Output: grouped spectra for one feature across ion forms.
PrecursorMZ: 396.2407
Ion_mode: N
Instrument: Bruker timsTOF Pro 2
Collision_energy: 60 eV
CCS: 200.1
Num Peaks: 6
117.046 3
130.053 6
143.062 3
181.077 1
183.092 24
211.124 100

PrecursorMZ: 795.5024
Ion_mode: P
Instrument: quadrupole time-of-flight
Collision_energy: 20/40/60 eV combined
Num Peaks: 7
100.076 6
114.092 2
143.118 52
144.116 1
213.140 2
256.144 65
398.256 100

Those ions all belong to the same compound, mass 397.2480 from 396.2407 as [M-H]-, 397.2476 from 795.5024 as [2M+H]+.
Suggest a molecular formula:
C22H31N5O2
Main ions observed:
from the [2M+H]+ precursor, 398.256 C22H32N5O2+, 256.144 C15H18N3O+, 143.118 C7H15N2O+, 100.076 C5H10NO+
What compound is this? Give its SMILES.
O=C(NC(c1nc2ccccc2[nH]1)C1CCCCC1)N1CC(N2CCC(O)C2)C1
